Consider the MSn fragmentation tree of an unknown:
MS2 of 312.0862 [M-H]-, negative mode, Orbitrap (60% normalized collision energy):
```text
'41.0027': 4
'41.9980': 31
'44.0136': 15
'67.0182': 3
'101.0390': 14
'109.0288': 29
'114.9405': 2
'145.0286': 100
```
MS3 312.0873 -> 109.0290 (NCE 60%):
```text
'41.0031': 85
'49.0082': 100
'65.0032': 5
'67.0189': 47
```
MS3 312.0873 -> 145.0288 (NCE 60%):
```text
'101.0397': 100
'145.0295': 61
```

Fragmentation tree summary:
C17H14NO5- -(C11H9NO3)-> C6H5O2-
C17H14NO5- -(C8H9NO3)-> C9H5O2-
Write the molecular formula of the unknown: C17H15NO5. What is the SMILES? O=C(NCCC(O)c1ccco1)c1cc(=O)c2ccccc2o1.
